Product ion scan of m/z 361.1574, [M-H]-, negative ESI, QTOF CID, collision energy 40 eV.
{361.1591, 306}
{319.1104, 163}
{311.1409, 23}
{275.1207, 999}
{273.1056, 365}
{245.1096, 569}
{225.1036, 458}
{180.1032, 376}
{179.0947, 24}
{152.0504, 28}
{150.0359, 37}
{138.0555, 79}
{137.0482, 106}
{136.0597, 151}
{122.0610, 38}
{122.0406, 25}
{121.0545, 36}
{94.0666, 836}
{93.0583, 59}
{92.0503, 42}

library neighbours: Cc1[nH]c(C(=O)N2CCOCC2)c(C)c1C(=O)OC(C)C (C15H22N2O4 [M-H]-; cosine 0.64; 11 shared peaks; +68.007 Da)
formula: C19H23FN2O4
fragments: 319.1104 C16H16FN2O4-, 275.1207 C15H16FN2O2-, 273.1056 C15H14FN2O2-, 245.1096 C14H14FN2O-, 225.1036 C14H13N2O-, 180.1032 C10H14NO2-, 137.0482 C7H7NO2-, 94.0666 C6H8N-
smiles: Cc1[nH]c(C(=O)NCc2ccc(CO)c(F)c2)c(C)c1C(=O)OC(C)C
name: propan-2-yl 5-({[3-fluoro-4-(hydroxymethyl)phenyl]methyl}carbamoyl)-2,4-dimethyl-1H-pyrrole-3-carboxylate
